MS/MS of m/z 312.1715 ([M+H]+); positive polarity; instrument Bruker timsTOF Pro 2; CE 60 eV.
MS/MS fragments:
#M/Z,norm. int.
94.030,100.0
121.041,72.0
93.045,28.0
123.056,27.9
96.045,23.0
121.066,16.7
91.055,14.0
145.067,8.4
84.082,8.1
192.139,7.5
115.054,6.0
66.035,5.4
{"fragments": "145.067 C10H9O+; 123.056 C6H7N2O+; 121.066 C8H9O+; 121.041 C6H5N2O+; 96.045 C5H6NO+; 93.045 C5H5N2+; 91.055 C7H7+; 84.082 C5H10N+", "formula": "C18H21N3O2", "rdbe": "10", "smiles": "COc1cccc(C2CCN(C(=O)c3cncnc3C)CC2)c1"}
